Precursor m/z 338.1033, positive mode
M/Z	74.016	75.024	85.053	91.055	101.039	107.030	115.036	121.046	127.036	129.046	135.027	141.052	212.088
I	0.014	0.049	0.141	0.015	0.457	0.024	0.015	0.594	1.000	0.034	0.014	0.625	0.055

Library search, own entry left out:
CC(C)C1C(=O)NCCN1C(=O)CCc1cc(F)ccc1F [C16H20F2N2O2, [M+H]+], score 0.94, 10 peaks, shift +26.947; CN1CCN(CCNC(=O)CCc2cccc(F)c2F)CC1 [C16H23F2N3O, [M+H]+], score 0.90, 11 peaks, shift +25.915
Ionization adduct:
[M+H]+
Composition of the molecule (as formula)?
C17H17F2NO2S
Major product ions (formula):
212.088 C11H12F2NO+, 141.052 C8H7F2+, 127.036 C7H5F2+, 85.053 C4H7NO+
Functional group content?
amide, benzene ring, aryl fluoride
SMILES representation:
O=C(CCc1cc(F)ccc1F)NCCS(=O)c1ccccc1
Which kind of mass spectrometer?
Bruker timsTOF Pro 2
CE:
60 eV
Collision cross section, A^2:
170.5
